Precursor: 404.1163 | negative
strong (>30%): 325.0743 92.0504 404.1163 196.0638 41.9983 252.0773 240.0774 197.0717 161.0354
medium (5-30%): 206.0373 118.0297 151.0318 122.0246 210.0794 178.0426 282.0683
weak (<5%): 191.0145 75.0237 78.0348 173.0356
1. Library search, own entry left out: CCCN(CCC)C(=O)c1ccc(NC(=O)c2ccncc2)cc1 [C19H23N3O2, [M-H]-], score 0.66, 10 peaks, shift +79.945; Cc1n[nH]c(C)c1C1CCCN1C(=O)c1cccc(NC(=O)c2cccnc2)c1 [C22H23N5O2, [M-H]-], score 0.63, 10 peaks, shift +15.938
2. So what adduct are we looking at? [M-H]-
3. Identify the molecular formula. C23H20ClN3O2
4. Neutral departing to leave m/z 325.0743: C5H5N
5. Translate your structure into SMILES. O=C(NCC1(c2ccc(Cl)cc2)CC1)c1ccc(NC(=O)c2ccncc2)cc1
6. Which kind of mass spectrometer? Orbitrap ID-X
7. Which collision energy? NCE 45%
